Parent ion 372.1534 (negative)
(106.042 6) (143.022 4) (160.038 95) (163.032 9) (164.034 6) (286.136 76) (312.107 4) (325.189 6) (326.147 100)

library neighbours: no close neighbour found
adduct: [M+HCOO]-
candidate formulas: C14H25N5S2 (+0.2 ppm), C16H20F3N3O (-2.0 ppm), C13H30ClN3S2 (-5.4 ppm), C12H25NO9 (+6.9 ppm), C15H25ClF3NO (-7.6 ppm); 35 CHNOPSFCl formulas within 10 ppm
formula: C16H20F3N3O
fragments: 326.147 C16H19F3N3O-, 286.136 C16H17FN3O-, 160.038 C7H5F3N-
smiles: NC1CC12CCC(NC(=O)Cc1cnccc1C(F)(F)F)CC2
instrument: Bruker timsTOF Pro 2
collision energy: stepped 20/40/60 eV
ccs: 185.4
